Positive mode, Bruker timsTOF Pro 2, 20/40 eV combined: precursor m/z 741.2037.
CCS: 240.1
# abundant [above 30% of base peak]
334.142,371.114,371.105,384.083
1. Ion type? [2M+H]+
2. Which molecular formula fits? C19H18N2O4S
3. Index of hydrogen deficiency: 12
